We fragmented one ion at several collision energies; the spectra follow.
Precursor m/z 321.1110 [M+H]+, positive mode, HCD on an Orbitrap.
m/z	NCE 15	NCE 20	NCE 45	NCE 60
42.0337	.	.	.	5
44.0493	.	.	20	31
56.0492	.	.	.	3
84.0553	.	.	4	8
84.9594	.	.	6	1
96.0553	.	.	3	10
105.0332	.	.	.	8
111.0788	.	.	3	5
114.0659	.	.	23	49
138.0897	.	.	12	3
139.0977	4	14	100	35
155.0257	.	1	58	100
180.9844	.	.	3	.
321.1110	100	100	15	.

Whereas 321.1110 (C15H18ClN4O2+) is the most intense fragment under gentle conditions, 155.0257 (C8H8ClO+) prevails under harsh ones.
Label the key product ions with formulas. 155.0257 C8H8ClO+; 139.0977 C6H11N4+; 138.0897 C6H10N4+; 96.0553 C4H6N3+; 44.0493 C2H6N+
Best-fit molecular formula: C15H17ClN4O2
Give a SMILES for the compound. c1(CC(=O)N2CCn3c(C)nnc3C2)ccc(OC)c(Cl)c1
Which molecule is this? 2-(3-CHLORO-4-METHOXYPHENYL)-1-{3-METHYL-5H,6H,7H,8H-[1,2,4]TRIAZOLO[4,3-A]PYRAZIN-7-YL}ETHAN-1-ONE
